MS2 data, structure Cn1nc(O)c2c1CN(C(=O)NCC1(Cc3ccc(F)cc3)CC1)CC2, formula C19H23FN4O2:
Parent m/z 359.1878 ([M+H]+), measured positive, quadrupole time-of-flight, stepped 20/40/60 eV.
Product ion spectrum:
359.189 <100%> <C19H24FN4O2+>
125.071 <30%> <C6H9N2O+>
154.098 <23%> <C7H12N3O+>
180.077 <17%> <C8H10N3O2+>
109.045 <14%> <C7H6F+>
137.071 <14%> <C7H9N2O+>
152.082 <14%> <C7H10N3O+>
163.092 <6%> <C11H12F+>
Collision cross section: 180.7
